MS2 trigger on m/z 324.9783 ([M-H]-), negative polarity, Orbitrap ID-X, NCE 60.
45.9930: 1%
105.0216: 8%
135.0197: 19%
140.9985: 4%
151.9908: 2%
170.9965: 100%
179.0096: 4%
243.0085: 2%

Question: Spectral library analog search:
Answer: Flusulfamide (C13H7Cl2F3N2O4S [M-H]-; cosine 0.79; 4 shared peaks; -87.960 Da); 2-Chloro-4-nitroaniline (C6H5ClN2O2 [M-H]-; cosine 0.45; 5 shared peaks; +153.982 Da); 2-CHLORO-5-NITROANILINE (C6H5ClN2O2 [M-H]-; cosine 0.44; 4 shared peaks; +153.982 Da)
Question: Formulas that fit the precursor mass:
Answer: C9H12Cl2F3O3P (+0.8 ppm), C13H8Cl2N2O4 (-1.6 ppm), C15H6F4S2 (+2.7 ppm); 47 CHNOPSFCl formulas within 5 ppm
Question: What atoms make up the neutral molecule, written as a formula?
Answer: C13H8Cl2N2O4
Question: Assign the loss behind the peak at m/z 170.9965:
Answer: C7H3ClO2
Question: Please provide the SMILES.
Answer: O=C(Nc1ccc([N+](=O)[O-])cc1Cl)c1cc(Cl)ccc1O
Question: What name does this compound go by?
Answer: niclosamide
